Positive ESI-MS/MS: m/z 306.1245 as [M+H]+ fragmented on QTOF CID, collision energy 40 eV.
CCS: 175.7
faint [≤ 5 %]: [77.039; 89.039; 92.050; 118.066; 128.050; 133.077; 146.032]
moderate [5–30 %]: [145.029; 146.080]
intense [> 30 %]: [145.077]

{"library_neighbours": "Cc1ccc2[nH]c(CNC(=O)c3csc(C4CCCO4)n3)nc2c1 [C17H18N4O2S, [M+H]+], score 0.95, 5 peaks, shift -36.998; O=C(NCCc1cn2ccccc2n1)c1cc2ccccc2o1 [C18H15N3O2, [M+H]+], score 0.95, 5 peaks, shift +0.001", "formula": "C18H15N3O2", "rdbe": "13", "smiles": "Cn1c(CNC(=O)c2cc3ccccc3o2)nc2ccccc21", "name": "N-[(1-methyl-1H-1,3-benzodiazol-2-yl)methyl]-1-benzofuran-2-carboxamide"}
